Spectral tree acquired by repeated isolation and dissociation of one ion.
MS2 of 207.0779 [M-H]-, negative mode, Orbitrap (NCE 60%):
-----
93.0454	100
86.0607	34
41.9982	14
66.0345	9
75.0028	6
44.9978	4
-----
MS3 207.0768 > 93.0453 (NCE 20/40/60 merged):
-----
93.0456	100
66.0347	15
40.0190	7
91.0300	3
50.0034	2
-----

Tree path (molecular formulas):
C10H11N2O3- -(C5H6O3)-> C5H5N2-
FORMULA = C10H12N2O3
SMILES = CC(C)C(=O)Nc1cc(C(=O)O)ccn1
NAME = 2-isobutyramidoisonicotinic acid
